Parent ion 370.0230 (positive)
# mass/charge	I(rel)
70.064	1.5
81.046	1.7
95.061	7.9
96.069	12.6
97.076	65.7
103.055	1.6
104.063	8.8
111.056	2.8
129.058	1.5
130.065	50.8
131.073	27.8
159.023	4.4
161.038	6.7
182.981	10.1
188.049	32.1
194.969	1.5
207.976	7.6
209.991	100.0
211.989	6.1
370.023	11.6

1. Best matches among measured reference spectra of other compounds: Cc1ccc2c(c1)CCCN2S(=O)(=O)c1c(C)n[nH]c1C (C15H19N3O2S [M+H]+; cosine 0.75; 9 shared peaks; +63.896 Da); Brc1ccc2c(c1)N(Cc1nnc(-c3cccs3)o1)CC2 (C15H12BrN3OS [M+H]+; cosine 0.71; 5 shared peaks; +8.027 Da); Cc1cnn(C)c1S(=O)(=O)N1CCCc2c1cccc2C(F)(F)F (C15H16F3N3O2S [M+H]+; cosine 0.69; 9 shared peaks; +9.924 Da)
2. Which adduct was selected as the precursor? [M+H]+
3. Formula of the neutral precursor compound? C14H16BrN3O2S
4. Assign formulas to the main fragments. 209.991 C9H9BrN+; 131.073 C9H9N+; 130.065 C9H8N+; 97.076 C5H9N2+; 96.069 C5H8N2+
5. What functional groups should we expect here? sulfonamide; benzene ring; pyrazole; aryl bromide
6. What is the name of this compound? 8-bromo-2-[(1,4-dimethyl-1H-pyrazol-5-yl)sulfonyl]-1,2,3,4-tetrahydroisoquinoline
7. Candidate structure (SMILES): Cc1cnn(C)c1S(=O)(=O)N1CCc2cccc(Br)c2C1
8. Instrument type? Bruker timsTOF Pro 2
9. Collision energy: 40 eV
10. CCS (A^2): 170.4
